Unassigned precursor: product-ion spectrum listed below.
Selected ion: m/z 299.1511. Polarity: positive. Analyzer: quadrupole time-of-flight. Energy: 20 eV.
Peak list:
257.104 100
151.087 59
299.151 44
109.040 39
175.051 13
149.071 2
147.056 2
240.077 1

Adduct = [M+H]+
Neutral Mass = 298.1430
Precursor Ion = C16H19N4O2+
Fragments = 257.104 C13H13N4O2+; 175.051 C9H7N2O2+
Neutral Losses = C3H6 (propene) to 257.104
Formula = C16H18N4O2
Groups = methoxy; benzene ring; pyrazole
Name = 3-(4-methoxyphenyl)-5-[5-methyl-1-(propan-2-yl)-1H-pyrazol-4-yl]-1,2,4-oxadiazole
Smiles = COc1ccc(-c2noc(-c3cnn(C(C)C)c3C)n2)cc1
